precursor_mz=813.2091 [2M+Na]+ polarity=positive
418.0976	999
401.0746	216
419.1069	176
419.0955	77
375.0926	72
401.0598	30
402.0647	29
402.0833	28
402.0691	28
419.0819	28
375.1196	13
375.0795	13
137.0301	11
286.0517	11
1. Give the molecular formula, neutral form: C18H16F3N3O4
2. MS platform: Bruker timsTOF Pro 2
3. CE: stepped 20/40/60 eV
4. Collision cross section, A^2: 259.7
